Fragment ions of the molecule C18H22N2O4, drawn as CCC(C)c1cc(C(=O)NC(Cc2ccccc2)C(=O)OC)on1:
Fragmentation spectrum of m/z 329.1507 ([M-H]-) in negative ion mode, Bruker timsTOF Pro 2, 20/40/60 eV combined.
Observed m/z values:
MZ;INTENSITY;assignment
189.043;1000;C10H7NO3-
204.066;745;C11H10NO3-
329.151;197;C18H21N2O4-
116.050;153;C8H6N-
297.124;143;C17H17N2O3-
162.080;50;C9H10N2O-
Collision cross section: 189.5
